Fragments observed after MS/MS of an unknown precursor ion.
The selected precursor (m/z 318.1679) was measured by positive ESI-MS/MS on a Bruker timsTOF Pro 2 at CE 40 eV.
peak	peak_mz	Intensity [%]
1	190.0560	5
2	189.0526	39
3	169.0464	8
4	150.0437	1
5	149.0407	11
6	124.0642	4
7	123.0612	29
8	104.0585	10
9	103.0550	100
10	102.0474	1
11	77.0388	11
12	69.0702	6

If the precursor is [M+H]+, then M = 318.1679 - 1.0073 = 317.1606 Da.
Mass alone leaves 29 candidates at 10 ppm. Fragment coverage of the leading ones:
C16H22F3NO2 +1.1 ppm, 91%
C11H20FN7O3 -1.7 ppm, 93%
C14H19N7O2 +1.9 ppm, 93%
C12H24N5O3P -3.3 ppm, 85%
C19H21F2NO +4.7 ppm, 91%
Peak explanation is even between C16H22F3NO2 and C14H19N7O2. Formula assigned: C16H22F3NO2 (+1.1 ppm, RDBE 5).
Can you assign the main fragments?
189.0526 C9H8F3O+, loss of C7H15NO
169.0464 C9H7F2O+, loss of C7H16FNO
77.0388 C6H5+, loss of C10H18F3NO2; phenyl
69.0702 C5H9+, loss of C11H14F3NO2
Formula C16H22F3NO2 - structure CC1CC(NC(C)c2ccccc2OC(F)(F)F)CC(C)O1.
